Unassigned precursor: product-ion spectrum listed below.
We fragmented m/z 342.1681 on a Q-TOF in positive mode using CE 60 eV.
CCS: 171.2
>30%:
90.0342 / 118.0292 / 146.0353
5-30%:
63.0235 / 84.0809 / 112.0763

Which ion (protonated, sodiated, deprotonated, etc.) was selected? [M+H]+
Chemical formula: C16H19N7O2
Compound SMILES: c12[nH]nnc1cccc2C(=O)N1CCC(c2nc(N(C)C)no2)CC1
